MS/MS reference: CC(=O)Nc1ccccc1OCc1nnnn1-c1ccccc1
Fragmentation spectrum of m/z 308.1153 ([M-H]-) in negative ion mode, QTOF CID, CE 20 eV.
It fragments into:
M/Z | 308.115 | 265.099 | 223.088 | 200.071 | 150.056 | 149.048 | 131.037 | 117.045 | 108.046 | 107.038 | 92.051
Relative intensity | 0.04 | 1.00 | 0.51 | 0.02 | 0.13 | 0.04 | 0.10 | 0.08 | 0.06 | 0.03 | 0.14
assignment | C16H14N5O2- | - | - | - | C8H8NO2- | - | - | - | C6H6NO- | - | C6H6N-
CCS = 168.2
